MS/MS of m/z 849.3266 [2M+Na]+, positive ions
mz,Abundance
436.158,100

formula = C18H22F3N5O3
instrument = Bruker timsTOF Pro 2
collision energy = 40 eV
ccs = 277.4
